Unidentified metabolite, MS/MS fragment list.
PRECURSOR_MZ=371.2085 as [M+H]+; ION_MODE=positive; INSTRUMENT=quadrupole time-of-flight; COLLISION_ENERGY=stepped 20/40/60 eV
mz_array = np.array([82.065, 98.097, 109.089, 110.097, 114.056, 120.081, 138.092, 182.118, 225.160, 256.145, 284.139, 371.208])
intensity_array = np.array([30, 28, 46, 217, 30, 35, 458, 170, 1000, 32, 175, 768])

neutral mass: 370.2005
precursor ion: C20H27N4O3+
fragments: 284.139 C16H18N3O2+, 256.145 C15H18N3O+, 225.160 C12H21N2O2+, 182.118 C10H16NO2+, 138.092 C8H12NO+, 120.081 C8H10N+, 110.097 C7H12N+, 109.089 C7H11N+
neutral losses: C4H9NO (morpholine) to 284.139
formula: C20H26N4O3
rdbe: 10
groups: amide, tertiary amine, nitrile, benzene ring, piperidine, morpholine
smiles: CC(C(=O)Nc1ccccc1C#N)N1CCC(C(=O)N2CCOCC2)CC1
